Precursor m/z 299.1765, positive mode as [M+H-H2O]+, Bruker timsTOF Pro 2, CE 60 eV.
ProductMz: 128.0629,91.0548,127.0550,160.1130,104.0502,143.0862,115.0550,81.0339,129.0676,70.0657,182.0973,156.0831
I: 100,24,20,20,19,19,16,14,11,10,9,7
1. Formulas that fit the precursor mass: C18H24N2O3 (+3.5 ppm), C12H25N6O2P (+6.7 ppm), C23H24O (-9.3 ppm); 25 CHNOPSFCl formulas within 10 ppm
2. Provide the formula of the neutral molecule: C18H24N2O3
3. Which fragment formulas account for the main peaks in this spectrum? 160.1130 C11H14N+, 143.0862 C11H11+, 128.0629 C10H8+, 127.0550 C10H7+, 115.0550 C9H7+, 104.0502 C7H6N+, 91.0548 C7H7+, 81.0339 C5H5O+
4. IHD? 8
5. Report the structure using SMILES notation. COc1ccccc1CC1CCCN1C(=O)CNC(=O)C1CC1
